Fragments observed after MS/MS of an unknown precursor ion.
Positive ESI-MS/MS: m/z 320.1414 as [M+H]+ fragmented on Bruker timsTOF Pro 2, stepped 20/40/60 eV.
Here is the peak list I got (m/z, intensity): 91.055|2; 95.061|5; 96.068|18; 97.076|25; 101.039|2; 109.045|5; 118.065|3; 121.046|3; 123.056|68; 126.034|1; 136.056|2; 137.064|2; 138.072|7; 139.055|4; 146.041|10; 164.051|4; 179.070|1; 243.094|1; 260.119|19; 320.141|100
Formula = C16H18FN3O3
Smiles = COC(=O)C(Cc1ccc(F)cc1)NC(=O)c1cnn(C)c1C
